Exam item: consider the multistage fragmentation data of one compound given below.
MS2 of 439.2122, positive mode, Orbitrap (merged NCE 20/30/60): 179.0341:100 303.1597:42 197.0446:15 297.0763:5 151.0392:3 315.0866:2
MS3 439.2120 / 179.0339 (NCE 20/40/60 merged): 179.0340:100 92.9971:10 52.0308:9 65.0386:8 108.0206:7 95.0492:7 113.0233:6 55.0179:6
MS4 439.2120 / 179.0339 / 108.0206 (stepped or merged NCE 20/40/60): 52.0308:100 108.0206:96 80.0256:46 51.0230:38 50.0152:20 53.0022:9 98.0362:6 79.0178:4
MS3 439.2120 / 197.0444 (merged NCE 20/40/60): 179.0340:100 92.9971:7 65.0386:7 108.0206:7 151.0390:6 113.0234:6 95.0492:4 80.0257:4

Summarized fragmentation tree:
C26H31O6+, minus C17H24O2 gives C9H7O4+, minus C3H3O2 gives C6H4O2+
Question: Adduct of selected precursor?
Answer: [M+H]+
Question: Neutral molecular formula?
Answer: C26H30O6
Question: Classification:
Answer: Phenylpropanoids and polyketides > Flavonoids > Flavans
Question: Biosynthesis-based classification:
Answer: Shikimates and Phenylpropanoids; Flavonoids
Question: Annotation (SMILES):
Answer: C=C(C)C(CC=C(C)C)Cc1c(O)cc(OC)c2c1OC(c1ccc(O)cc1O)CC2=O
Question: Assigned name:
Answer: Kurarinone
Question: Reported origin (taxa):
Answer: Sophora flavescens, Megaselia flavescens and others
